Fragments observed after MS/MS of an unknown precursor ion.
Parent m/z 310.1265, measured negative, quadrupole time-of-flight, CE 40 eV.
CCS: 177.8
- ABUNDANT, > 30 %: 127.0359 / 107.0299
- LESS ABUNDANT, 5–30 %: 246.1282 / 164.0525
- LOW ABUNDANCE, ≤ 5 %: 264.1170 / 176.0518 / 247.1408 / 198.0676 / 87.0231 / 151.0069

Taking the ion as [M-H]-, the neutral mass is 310.1265 + 1.0073 = 311.1338 Da.
formula_candidates=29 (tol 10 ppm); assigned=C16H19F2NO3; error=+1.5 ppm; rdbe=7
Identify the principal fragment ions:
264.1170 C15H17FO3-, loss of CHFN
246.1282 C15H17FNO-, loss of CHFO2
127.0359 C7H5F2-, loss of C9H13NO3
107.0299 C7H4F-, loss of C9H14FNO3
Fragment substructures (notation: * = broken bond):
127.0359 *c1cc(F)c(C)cc1F
The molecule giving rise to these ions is Cc1cc(F)c(C(=O)N2CCCC(CCC(=O)O)C2)cc1F (C16H19F2NO3).
